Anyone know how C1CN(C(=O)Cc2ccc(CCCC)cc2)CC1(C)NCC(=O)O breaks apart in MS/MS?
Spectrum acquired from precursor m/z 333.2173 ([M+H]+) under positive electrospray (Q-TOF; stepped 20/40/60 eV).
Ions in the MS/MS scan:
84.0809 100 C5H10N+
333.2178 38 C19H29N2O3+
258.1859 34 C17H24NO+
91.0544 22 C7H7+
147.1176 21 C11H15+
105.0702 7 C8H9+
82.0652 3 C5H8N+
68.0494 2 C4H6N+
159.1125 2 C7H15N2O2+
287.2111 2 C18H27N2O+
CCS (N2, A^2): 186.5
